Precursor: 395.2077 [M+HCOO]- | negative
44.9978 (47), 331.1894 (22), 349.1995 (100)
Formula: C20H30O5
Fragments: 44.9978 CHO2-
Rdbe: 6
Class: Prenol lipids / Terpene lactones
Np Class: Terpenoids / Diterpenoids
Groups: lactone, alcohol
Smiles: C1(O)CCC2(C)C(CC(O)C3=CCOC3=O)C(=C)CCC2C1(C)CO
Main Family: Acanthaceae
Instrument: Orbitrap ID-X
Collision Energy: NCE 15%
